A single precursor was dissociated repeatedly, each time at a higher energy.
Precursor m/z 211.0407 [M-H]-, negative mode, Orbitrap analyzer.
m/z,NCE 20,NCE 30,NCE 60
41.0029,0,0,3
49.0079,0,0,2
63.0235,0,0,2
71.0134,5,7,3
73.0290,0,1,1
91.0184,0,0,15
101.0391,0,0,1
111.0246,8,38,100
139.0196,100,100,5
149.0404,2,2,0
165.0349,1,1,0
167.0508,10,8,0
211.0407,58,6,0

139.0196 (C7H4FO2-) is most intense at low collision energy but is overtaken by 111.0246 (C6H4FO-) at high collision energy.
1. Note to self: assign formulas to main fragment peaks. 139.0196 C7H4FO2-, 111.0246 C6H4FO-, 91.0184 C6H3O-
2. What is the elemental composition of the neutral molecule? C10H9FO4
3. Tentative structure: O=C(O)C1CC(O)c2cc(F)ccc2O1
